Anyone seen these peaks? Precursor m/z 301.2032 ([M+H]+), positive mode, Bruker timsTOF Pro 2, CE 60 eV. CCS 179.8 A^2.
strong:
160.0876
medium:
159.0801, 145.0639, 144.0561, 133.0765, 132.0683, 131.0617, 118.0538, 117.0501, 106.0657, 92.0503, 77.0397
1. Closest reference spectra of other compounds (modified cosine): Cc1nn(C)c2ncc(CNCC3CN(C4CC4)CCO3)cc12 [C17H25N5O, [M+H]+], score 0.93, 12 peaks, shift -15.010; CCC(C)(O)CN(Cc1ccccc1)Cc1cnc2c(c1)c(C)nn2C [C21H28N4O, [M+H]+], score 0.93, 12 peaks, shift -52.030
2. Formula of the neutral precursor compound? C17H24N4O
3. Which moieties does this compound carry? tertiary amine, pyridine, morpholine, pyrazole
4. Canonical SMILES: Cc1nn(C)c2ncc(CN3CCOC(C4CCC4)C3)cc12
5. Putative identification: 2-cyclobutyl-4-({1,3-dimethyl-1H-pyrazolo[3,4-b]pyridin-5-yl}methyl)morpholine
